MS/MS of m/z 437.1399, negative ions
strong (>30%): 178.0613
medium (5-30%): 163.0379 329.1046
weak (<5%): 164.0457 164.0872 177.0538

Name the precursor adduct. [M+Cl]-. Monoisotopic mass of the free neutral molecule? 402.1703. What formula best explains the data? C20H23FN4O4. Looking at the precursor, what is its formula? C20H23ClFN4O4-. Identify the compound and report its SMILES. COCCCn1c(C(=O)Nc2ccc(C)c(F)c2)cc2c(=O)n(C)c(=O)n(C)c21. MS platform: Orbitrap ID-X. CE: NCE 60.
